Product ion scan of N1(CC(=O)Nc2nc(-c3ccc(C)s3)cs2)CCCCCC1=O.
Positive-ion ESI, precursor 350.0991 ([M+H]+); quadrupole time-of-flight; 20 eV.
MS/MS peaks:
350.100 (3, C16H20N3O2S2+), 197.021 (8, C8H9N2S2+), 154.087 (100, C8H12NO2+), 126.092 (19, C7H12NO+), 98.097 (2, C6H12N+)
Collision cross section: 184.0
